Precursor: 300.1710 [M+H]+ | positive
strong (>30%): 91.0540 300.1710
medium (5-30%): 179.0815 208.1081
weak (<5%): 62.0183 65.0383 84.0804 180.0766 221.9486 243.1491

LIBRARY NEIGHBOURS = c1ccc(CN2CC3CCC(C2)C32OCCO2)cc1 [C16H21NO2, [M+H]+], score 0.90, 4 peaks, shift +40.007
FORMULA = C17H21N3O2
NEUTRAL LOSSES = C7H8 (toluene) to 208.1081
SMILES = Cn1c(=O)cc(N2CCCCC2)n(Cc2ccccc2)c1=O
INSTRUMENT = Orbitrap ID-X
COLLISION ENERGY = NCE 20/30/60 merged
